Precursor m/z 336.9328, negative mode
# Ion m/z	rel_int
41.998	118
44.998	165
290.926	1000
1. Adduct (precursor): [M+HCOO]-
2. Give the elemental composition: C7H5IN2O3
3. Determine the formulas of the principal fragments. 290.926 C7H4IN2O3-, 41.998 CNO-
4. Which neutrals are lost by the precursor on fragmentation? CH2O2 (formic acid from the adduct) to 290.926
5. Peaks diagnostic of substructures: 41.998 = cyanate
6. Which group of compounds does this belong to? Benzoic acids and derivatives
7. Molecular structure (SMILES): NC(=O)c1ccc(I)c([N+](=O)[O-])c1
8. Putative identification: 4-Iodo-3-nitrobenzamide
9. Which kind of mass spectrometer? Orbitrap ID-X
10. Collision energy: 15% (normalized)
